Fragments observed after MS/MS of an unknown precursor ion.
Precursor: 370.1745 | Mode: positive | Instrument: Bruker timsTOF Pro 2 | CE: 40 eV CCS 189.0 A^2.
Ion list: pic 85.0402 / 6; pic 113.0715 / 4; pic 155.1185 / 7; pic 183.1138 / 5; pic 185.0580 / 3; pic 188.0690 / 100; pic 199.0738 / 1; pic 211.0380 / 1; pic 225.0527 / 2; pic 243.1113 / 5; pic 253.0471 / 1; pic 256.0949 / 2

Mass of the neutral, [M+H]+ basis: 370.1745 - 1.0073 = 369.1672 Da
Accurate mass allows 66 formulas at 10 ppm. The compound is C18H22F3N3O2 (+2.2 ppm, 8 rings plus double bonds).
Assigned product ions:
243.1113 C12H14F3N2+, loss of C6H9NO2
188.0690 C9H9F3N+, loss of C9H14N2O2
183.1138 C9H15N2O2+, loss of C9H8F3N
155.1185 C8H15N2O+, loss of C10H8F3NO
113.0715 C5H9N2O+, loss of C13H14F3NO
85.0402 C3H5N2O+, loss of C15H18F3NO
Observed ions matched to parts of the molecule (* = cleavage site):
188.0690 *C(c1ccc(C(F)(F)F)cc1)N(*)C
183.1138 *C(=O)CCC(*)C(=O)N1CCC(N)C1
155.1185 *CCC(*)C(=O)N1CCC(N)C1
113.0715 *C(=O)N1CCC(N)C1
Structure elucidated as c1cc(C(F)(F)F)ccc1C1C(C(=O)N2CCC(N)C2)CCC(=O)N1C; its formula is C18H22F3N3O2.
